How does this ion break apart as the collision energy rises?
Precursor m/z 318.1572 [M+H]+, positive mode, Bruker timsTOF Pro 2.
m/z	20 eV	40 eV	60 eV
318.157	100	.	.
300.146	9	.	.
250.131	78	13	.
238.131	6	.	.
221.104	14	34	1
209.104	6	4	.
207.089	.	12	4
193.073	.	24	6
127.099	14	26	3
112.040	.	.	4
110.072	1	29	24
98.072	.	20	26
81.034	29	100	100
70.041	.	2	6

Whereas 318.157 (C15H20N5O3+) is the most intense fragment under gentle conditions, 81.034 (C5H5O+) prevails under harsh ones.
1. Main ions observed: 250.131 C11H16N5O2+, 221.104 C10H13N4O2+, 207.089 C9H11N4O2+, 193.073 C8H9N4O2+, 127.099 C5H11N4+, 110.072 C5H8N3+, 98.072 C4H8N3+, 81.034 C5H5O+
2. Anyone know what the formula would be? C15H19N5O3
3. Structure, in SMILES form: CCn1cnnc1CNC(=O)C1CC(=O)N(Cc2ccco2)C1
